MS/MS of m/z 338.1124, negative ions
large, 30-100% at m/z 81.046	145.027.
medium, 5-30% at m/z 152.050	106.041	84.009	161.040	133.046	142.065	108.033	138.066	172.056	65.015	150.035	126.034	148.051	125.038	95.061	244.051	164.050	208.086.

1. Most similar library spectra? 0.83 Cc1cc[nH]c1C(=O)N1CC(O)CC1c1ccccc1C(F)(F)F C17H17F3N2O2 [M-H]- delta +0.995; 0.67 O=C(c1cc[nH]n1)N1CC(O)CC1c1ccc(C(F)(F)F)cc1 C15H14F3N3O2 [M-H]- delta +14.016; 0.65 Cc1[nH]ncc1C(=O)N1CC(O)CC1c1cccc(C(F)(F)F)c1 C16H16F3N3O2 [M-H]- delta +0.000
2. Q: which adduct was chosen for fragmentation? [M-H]-
3. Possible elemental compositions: C16H16F3N3O2 (+0.6 ppm), C13H17F4N3O3 (-2.7 ppm), C13H18ClN7O2 (-4.1 ppm), C12H23FN3O3PS (+4.4 ppm), C11H22F4NO4P (-7.6 ppm); 64 CHNOPSFCl formulas within 10 ppm
4. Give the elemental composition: C16H16F3N3O2
5. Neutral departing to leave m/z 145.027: C9H11N3O2
6. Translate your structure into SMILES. Cc1cc(C(=O)N2CC(O)CC2c2ccccc2C(F)(F)F)[nH]n1
7. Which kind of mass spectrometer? Bruker timsTOF Pro 2
8. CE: 60 eV
9. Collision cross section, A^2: 175.6
